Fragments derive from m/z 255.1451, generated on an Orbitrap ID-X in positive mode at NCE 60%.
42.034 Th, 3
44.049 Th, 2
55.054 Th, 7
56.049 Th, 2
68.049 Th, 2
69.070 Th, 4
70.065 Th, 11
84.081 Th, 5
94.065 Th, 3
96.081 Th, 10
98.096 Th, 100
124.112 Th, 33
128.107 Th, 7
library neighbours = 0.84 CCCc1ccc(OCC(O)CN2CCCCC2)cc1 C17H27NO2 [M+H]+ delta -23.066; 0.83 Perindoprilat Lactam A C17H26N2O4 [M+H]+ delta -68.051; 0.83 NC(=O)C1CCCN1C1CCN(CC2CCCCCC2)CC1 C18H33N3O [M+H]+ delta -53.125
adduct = [M+H]+
candidate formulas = C11H18N4O3 (-0.3 ppm), C6H19ClN8O (+3.1 ppm), C8H19FN4O4 (-4.8 ppm), C10H22O7 (+5.0 ppm); 5 CHNOPSFCl formulas within 5 ppm
formula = C11H18N4O3
diagnostic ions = 84.081 = tetrahydropyridinium (piperidine type)
smiles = O=[N+]([O-])c1nccn1CC(O)CN1CCCCC1
name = Pimonidazole
